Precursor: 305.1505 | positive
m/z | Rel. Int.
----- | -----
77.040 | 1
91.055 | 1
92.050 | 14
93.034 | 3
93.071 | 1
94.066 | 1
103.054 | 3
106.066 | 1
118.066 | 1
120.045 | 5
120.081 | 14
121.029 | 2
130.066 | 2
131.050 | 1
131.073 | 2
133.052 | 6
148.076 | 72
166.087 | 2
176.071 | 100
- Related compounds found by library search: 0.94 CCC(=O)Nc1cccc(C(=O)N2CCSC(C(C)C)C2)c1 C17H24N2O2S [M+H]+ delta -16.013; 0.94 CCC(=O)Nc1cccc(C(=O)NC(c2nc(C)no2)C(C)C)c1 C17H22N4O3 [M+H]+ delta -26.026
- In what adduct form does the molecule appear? [M+H]+
- Candidate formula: C16H20N2O4
- Fragment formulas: 176.071 C10H10NO2+, 148.076 C9H10NO+, 133.052 C8H7NO+, 120.081 C8H10N+, 92.050 C6H6N+
- Structure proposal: O=C(c1cccc(NC(=O)CC)c1)N1CC(C)C(C(=O)O)C1
- Which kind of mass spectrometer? Bruker timsTOF Pro 2
- Energy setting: 40 eV
- Collision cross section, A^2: 175.2
